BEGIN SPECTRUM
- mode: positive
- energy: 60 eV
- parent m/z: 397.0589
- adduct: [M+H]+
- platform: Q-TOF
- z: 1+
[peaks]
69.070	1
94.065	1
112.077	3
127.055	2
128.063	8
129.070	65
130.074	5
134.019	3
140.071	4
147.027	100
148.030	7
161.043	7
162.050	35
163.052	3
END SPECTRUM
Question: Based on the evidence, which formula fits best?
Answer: C17H21BrN2O2S
Question: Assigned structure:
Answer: CC1CC(C(=O)NC2c3cc(Br)ccc3SCC2C)CC(=O)N1
